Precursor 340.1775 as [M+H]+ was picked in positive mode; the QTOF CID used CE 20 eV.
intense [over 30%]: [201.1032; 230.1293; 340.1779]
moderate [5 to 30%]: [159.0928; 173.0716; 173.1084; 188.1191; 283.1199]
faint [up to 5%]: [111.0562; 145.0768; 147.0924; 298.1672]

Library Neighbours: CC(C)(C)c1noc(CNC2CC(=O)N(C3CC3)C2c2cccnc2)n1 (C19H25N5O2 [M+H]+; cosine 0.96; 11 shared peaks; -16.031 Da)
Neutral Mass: 339.1695
Formula: C18H21N5O2
Fragments: 230.1293 C13H16N3O+, 201.1032 C12H13N2O+, 188.1191 C11H14N3+
Smiles: O=C1CC(NCc2nc(C3CC3)no2)C(c2cccnc2)N1C1CC1
